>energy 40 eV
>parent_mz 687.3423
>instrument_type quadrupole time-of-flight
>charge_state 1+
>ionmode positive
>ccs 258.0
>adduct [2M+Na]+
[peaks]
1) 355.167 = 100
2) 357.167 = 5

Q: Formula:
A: C15H28N2O4S
